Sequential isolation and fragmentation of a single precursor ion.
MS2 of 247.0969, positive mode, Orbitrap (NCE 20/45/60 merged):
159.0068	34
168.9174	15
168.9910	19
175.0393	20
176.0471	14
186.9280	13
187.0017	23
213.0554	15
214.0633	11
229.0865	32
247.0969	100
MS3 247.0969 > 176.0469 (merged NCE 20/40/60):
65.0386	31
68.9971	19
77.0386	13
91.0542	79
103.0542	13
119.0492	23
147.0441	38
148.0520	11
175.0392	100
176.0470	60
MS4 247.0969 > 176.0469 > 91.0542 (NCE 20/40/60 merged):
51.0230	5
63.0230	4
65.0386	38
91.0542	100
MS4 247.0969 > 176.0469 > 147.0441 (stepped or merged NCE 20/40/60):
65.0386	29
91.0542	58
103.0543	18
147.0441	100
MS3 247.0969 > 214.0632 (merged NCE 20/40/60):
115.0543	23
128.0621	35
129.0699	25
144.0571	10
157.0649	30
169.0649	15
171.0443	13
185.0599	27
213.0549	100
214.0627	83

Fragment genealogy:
C14H15O4+ -(C4H7O)-> C10H8O3+ -(CHO)-> C9H7O2+
C14H15O4+ -(CH5O)-> C13H10O3+
{"adduct": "[M+H]+", "formula": "C14H14O4", "class": "Pyranocoumarins", "smiles": "CC1(C)Oc2cc3oc(=O)ccc3cc2CC1O", "name": "Decursinol", "reported_from": "Angelica gigas, Phlojodicarpus villosus"}
